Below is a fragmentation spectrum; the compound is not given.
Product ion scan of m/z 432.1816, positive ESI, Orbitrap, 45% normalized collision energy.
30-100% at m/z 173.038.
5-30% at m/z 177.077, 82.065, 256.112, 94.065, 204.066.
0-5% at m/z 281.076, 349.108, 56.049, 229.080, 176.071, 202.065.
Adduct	[M+H]+
Neutral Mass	431.1740
Precursor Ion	C19H26N7O3S+
Formula	C19H25N7O3S
Smiles	Cc1nn(C)c(C)c1S(=O)(=O)N1CCC(COc2ccc3nnc(C4CC4)n3n2)C1
